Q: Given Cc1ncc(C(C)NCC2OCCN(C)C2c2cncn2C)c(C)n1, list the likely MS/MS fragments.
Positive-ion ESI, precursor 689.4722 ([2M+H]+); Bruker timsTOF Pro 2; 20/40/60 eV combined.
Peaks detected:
m/e        Rel. Int.
135.0932   4
164.1196   4
182.1290   21
209.1389   4
211.1553   13
345.2409   100
CCS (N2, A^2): 259.3
